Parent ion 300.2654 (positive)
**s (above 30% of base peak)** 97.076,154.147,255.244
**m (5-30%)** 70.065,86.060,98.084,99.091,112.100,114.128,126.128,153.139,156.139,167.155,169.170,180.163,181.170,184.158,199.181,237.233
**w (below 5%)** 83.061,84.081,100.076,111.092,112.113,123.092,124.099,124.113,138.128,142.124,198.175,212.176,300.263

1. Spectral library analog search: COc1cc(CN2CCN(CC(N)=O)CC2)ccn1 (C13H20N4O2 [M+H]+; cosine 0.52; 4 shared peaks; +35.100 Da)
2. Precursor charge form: [M+H]+
3. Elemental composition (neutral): C16H33N3O2
4. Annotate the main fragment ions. 255.244 C15H31N2O+, 199.181 C11H23N2O+, 184.158 C10H20N2O+, 154.147 C9H18N2+, 97.076 C5H9N2+
5. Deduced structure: CCCCC(C(N)=O)N1CCN(CC(O)C(C)(C)C)CC1
6. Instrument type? Bruker timsTOF Pro 2
7. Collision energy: 40 eV
8. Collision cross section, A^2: 180.3
